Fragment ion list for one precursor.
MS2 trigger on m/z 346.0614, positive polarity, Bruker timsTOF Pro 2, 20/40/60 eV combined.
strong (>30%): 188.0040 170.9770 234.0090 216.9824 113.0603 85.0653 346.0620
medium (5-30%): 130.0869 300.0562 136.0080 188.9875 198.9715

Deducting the [M+H]+ adduct from the precursor gives 346.0614 - 1.0073 = 345.0541 Da.
Within 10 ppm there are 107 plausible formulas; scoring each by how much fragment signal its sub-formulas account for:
C9H14F2N3O7P +1.1 ppm, 99%
C7H16F4N3O4PS +1.7 ppm, 99%
C15H17Cl2NO4 +1.9 ppm, 100%
C14H17ClNO5P +2.4 ppm, 100%
Result: C15H17Cl2NO4 (+1.9 ppm, RDBE 7). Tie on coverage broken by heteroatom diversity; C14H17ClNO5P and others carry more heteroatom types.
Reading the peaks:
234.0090 C9H10Cl2NO2+, loss of C6H8O2
216.9824 C9H7Cl2O2+, loss of C6H11NO2
188.0040 C8H8Cl2N+, loss of C7H10O4
170.9770 C8H5Cl2+, loss of C7H13NO4
130.0869 C6H12NO2+, loss of C9H6Cl2O2
113.0603 C6H9O2+, loss of C9H9Cl2NO2
85.0653 C5H9O+, loss of C10H9Cl2NO3
Which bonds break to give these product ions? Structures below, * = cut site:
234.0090 *NC(C)(C(=O)O)c1ccc(Cl)c(Cl)c1
216.9824 *C(C)(C(=O)O)c1ccc(Cl)c(Cl)c1
188.0040 *NC(*)(C)c1ccc(Cl)c(Cl)c1
170.9770 *C(*)(C)c1ccc(Cl)c(Cl)c1
In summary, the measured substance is CC(NC(=O)C1CCCOC1)(C(=O)O)c1ccc(Cl)c(Cl)c1, of composition C15H17Cl2NO4.
